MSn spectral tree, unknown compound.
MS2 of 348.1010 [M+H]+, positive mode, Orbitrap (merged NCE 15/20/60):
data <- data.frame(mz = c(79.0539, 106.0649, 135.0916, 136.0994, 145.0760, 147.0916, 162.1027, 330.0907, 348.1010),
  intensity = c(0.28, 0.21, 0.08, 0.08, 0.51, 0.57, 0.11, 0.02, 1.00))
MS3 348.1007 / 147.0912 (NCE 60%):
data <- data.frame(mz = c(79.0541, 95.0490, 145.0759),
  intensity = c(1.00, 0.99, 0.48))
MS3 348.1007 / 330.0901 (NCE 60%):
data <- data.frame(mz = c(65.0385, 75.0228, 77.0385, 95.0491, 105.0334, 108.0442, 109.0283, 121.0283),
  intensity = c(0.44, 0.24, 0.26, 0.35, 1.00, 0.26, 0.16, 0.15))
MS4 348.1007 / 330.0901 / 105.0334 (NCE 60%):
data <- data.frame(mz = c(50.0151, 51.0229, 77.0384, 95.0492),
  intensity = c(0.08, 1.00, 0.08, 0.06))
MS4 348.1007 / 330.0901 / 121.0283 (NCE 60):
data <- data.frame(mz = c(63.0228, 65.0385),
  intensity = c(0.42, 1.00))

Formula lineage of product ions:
C16H18N3O4S+, minus C7H7NO4S gives C9H11N2+
C16H18N3O4S+, minus H2O gives C16H16N3O3S+, minus C9H11N3O2S gives C7H5O+
C16H18N3O4S+, minus H2O gives C16H16N3O3S+, minus C9H11N3OS gives C7H5O2+
Write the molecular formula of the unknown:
C16H17N3O4S
What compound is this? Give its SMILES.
C(=O)(O)c1cccc(S(=O)(=O)NC2CCc3nc(C)ncc3C2)c1
